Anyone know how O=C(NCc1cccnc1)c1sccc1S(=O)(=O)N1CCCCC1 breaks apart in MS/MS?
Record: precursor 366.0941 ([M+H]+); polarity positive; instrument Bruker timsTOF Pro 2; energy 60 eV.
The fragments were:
> 30 % | 92.0507 [C6H6N+]; 107.0611 [C6H7N2+]; 174.9523 [C5H3O3S2+]
5–30 % | 68.0510 [C4H6N+]; 80.0503 [C5H6N+]; 82.0662 [C5H8N+]; 82.9951 [C4H3S+]; 83.0740 [C5H9N+]; 84.0821 [C5H10N+]; 109.9834; 110.9907 [C5H3OS+]; 125.9784; 126.9856; 171.9535 [C5H2NO2S2+]; 174.0377; 201.9629 [C6H4NO3S2+]
≤ 5 % | 86.9915; 98.0623; 102.9684 [C3H3S2+]; 123.9867 [C5H2NOS+]
CCS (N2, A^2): 184.4
